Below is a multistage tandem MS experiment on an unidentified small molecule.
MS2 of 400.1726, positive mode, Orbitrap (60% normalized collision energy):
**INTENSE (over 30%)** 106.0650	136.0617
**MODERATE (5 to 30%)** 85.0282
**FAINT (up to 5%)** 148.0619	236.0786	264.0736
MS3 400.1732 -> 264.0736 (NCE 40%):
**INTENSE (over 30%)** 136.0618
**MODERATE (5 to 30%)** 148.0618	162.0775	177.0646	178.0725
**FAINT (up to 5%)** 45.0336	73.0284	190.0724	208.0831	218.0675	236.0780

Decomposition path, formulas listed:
C18H22N7O4+ -(C8H12N2)-> C10H10N5O4+
ADDUCT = [M+H]+
FORMULA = C18H21N7O4
CLASS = Nucleosides, nucleotides, and analogues / Purine nucleosides
NAME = Ab-meca
SMILES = C1(O)C(C(=O)NC)OC(n2cnc3c(NCc4ccc(N)cc4)ncnc32)C1O
